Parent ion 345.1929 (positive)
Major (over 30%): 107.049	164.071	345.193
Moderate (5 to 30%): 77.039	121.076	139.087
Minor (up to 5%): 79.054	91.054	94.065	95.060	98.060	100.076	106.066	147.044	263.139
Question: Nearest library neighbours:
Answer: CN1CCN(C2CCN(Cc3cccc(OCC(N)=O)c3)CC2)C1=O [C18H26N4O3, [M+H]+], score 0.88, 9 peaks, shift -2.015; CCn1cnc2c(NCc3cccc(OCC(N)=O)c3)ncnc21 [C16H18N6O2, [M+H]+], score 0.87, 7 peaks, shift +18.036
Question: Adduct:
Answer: [M+H]+
Question: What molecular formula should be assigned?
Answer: C18H24N4O3
Question: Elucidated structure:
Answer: Cc1cnn(CC2CN(Cc3cccc(OCC(N)=O)c3)CCO2)c1
Question: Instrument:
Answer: Bruker timsTOF Pro 2
Question: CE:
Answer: stepped 20/40/60 eV
Question: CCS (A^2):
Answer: 177.4
